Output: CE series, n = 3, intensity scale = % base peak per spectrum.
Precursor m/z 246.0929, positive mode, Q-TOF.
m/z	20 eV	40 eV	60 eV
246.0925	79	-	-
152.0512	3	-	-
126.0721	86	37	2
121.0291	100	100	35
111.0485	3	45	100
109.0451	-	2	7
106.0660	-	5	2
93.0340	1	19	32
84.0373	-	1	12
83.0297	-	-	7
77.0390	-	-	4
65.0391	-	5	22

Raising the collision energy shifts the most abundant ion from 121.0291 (C7H5O2+) to 111.0485 (C6H6FN+).
Adduct:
[M+H]+
Annotate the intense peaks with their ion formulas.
126.0721 C7H9FN+, 121.0291 C7H5O2+, 111.0485 C6H6FN+, 93.0340 C6H5O+, 65.0391 C5H5+
What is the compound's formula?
C14H12FNO2
In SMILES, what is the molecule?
Cc1ccc(NC(=O)c2ccccc2O)cc1F
